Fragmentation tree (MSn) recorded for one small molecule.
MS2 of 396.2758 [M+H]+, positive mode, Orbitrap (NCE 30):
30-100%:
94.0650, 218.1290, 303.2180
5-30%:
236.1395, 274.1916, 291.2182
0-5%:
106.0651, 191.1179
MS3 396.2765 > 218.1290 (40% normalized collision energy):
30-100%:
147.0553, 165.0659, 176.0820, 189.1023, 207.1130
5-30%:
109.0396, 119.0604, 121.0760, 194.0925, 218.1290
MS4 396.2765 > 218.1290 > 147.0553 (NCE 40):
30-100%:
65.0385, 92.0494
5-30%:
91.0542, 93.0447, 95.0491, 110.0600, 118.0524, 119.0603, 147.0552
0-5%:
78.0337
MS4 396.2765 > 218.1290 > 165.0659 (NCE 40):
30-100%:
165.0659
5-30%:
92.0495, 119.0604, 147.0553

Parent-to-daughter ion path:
C23H34N5O+ -(C11H18N2)-> C12H16N3O+ -(C4H9N)-> C8H7N2O+
Question: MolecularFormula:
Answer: C23H33N5O
Question: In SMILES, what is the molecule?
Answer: CCCn1nc(C(=O)N2CCCCC2)c2c1CCC(NCCc1ccncc1)C2
